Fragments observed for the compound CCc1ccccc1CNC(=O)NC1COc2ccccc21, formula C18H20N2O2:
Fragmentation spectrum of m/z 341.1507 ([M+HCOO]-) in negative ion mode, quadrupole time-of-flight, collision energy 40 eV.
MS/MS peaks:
#mz	Height
134.061	999
93.034	527
107.050	331
159.092	76
121.066	53
135.045	23
252.139	21
Ion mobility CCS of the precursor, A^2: 185.9
